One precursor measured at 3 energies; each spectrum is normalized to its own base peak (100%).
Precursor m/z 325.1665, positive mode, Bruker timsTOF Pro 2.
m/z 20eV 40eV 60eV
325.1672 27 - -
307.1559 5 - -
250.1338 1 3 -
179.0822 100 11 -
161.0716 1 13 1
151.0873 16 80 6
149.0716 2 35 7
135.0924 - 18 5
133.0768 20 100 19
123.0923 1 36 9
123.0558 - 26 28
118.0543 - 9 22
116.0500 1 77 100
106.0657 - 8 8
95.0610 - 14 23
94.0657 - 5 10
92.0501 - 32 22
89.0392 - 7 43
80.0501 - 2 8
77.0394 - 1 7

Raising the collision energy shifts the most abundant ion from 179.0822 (C9H11N2O2+) to 116.0500 (C8H6N+).
Question: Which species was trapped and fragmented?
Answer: [M+H]+
Question: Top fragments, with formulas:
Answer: 179.0822 C9H11N2O2+, 161.0716 C9H9N2O+, 151.0873 C8H11N2O+, 149.0716 C8H9N2O+, 135.0924 C8H11N2+, 133.0768 C8H9N2+, 123.0923 C7H11N2+, 123.0558 C6H7N2O+
Question: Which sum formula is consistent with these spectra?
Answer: C18H20N4O2
Question: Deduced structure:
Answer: CN(Cc1cccc(C#N)c1)C(=O)c1cn(C)nc1C1CCOC1
